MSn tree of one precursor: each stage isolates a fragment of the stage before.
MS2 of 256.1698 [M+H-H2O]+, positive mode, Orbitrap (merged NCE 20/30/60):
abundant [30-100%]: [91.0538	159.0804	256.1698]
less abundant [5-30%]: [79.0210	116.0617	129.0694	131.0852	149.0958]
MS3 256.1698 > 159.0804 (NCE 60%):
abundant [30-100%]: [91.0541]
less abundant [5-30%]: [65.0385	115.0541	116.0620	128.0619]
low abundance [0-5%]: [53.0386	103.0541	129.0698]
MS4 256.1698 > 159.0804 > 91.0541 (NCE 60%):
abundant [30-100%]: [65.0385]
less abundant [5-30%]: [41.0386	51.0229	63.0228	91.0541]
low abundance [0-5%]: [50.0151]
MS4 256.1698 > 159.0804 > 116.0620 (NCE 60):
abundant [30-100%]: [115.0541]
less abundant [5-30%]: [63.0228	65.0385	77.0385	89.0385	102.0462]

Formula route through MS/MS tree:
C17H22NO+ -(C6H11N)-> C11H11O+ -(C4H4O)-> C7H7+
C17H22NO+ -(C6H11N)-> C11H11O+ -(C2H3O)-> C9H8+
- Neutral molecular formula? C17H23NO2
- Tentative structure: CC1(O)CCCN(C(=O)c2ccc3c(c2)CCCC3)C1
